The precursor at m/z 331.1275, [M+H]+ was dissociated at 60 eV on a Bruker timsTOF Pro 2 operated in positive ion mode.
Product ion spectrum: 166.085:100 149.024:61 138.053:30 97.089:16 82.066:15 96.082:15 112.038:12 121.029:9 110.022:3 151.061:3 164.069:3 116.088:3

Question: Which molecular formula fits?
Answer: C15H17F3N2O3
Question: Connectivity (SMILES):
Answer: CN1CC(NC(=O)c2cccc3c2OCO3)CCC1C(F)(F)F
